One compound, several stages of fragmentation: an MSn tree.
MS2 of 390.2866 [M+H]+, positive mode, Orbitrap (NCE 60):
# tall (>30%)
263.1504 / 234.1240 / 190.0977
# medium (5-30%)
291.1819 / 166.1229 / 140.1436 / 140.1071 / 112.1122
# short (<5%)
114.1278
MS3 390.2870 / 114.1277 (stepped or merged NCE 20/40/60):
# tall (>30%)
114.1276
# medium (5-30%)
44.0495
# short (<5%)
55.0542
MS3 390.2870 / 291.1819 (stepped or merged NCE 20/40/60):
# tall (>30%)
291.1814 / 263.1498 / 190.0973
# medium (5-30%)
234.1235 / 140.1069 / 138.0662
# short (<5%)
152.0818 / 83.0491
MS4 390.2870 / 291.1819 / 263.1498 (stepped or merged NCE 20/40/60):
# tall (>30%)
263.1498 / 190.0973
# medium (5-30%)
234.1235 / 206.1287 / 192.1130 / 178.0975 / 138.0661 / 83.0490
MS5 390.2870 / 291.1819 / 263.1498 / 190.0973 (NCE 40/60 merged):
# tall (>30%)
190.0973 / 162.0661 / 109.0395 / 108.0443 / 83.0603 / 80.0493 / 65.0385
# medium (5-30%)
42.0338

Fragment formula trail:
C21H36N5O2+, minus C14H20N4O2 gives C7H16N+
C21H36N5O2+, minus C6H13N gives C15H23N4O2+, minus C2H4 gives C13H19N4O2+, minus C3H7NO gives C10H12N3O+
1. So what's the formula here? C21H35N5O2
2. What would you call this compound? 2-[1-(2-METHOXYPYRIMIDIN-4-YL)PIPERIDIN-4-YL]-N-[3-(4-METHYLPIPERIDIN-1-YL)PROPYL]ACETAMIDE
3. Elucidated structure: COc1nccc(N2CCC(CC(=O)NCCCN3CCC(C)CC3)CC2)n1
